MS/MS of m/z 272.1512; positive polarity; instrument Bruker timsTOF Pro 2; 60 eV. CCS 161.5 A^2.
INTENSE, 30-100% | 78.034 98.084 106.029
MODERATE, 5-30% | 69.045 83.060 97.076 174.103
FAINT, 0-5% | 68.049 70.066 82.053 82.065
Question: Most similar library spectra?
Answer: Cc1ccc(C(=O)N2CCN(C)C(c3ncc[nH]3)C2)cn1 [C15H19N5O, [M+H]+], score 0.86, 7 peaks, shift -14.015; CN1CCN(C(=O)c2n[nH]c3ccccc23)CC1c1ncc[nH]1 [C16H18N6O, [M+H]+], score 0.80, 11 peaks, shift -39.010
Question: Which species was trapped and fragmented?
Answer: [M+H]+
Question: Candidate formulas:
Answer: C14H17N5O (+2.3 ppm), C14H25NS2 (+4.0 ppm), C8H19F2N5O3 (-6.2 ppm), C13H21NO5 (+7.2 ppm), C9H23FN3O3P (-8.1 ppm); 13 CHNOPSFCl formulas within 10 ppm
Question: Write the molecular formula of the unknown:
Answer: C14H17N5O
Question: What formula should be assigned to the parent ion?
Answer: C14H18N5O+
Question: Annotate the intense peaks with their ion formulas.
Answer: 106.029 C6H4NO+; 98.084 C5H10N2+; 83.060 C4H7N2+; 78.034 C5H4N+; 69.045 C3H5N2+
Question: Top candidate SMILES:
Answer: O=C(c1ccncc1)N1CCN(C)C(c2ncc[nH]2)C1
